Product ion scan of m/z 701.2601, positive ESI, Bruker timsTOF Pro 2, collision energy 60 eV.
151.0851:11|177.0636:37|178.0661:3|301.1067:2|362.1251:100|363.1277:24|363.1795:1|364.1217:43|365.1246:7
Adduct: [2M+Na]+
Formula: C16H22ClN3O3
Precursor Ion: C32H44Cl2N6NaO6+
Fragments: 177.0636 C7H10N2NaO2+; 151.0851 C6H12N2NaO+
Groups: lactam, urea, benzene ring, aryl chloride
Smiles: CCOc1cc(Cl)ccc1CNC(=O)NC1C(=O)NCCC1C
